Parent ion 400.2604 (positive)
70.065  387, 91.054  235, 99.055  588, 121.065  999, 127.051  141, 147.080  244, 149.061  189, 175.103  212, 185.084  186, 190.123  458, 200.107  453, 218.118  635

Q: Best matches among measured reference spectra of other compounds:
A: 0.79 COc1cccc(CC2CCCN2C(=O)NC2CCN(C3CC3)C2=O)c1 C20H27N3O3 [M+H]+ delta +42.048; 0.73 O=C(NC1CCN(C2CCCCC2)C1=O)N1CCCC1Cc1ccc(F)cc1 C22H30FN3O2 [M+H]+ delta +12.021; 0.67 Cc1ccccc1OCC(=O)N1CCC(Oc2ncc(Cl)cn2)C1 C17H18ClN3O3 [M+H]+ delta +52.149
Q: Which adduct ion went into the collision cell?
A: [M+H]+
Q: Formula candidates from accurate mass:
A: C23H33N3O3 (+2.3 ppm), C20H37N3O3S (-6.1 ppm), C23H36ClF2N (+6.7 ppm); 45 CHNOPSFCl formulas within 10 ppm
Q: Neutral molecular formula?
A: C23H33N3O3
Q: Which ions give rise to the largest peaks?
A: 218.118 C13H16NO2+; 200.107 C13H14NO+; 190.123 C12H16NO+; 121.065 C8H9O+; 99.055 C4H7N2O+
Q: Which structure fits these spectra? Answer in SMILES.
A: COc1cccc(CC2CCCN2C(=O)NC2CCN(C3CCCCC3)C2=O)c1
Q: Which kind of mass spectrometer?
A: Bruker timsTOF Pro 2
Q: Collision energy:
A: 60 eV
Q: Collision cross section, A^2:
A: 199.0
